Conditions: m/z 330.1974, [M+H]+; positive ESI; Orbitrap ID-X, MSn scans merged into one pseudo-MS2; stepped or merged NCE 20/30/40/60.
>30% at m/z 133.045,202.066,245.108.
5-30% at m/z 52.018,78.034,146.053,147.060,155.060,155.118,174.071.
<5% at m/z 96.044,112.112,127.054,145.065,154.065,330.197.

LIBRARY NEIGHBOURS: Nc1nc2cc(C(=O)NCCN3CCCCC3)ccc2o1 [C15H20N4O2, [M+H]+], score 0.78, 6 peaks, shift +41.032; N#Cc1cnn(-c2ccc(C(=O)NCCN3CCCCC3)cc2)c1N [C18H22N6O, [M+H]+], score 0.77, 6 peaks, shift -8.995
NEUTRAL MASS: 329.1903
FORMULA: C19H24FN3O
NEUTRAL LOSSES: C5H11N (piperidine) to 245.108
NAME: 4-(4-FLUOROPHENYL)-1-METHYL-N-[2-(PIPERIDIN-1-YL)ETHYL]-1H-PYRROLE-2-CARBOXAMIDE
SMILES: Cn1cc(-c2ccc(F)cc2)cc1C(=O)NCCN1CCCCC1
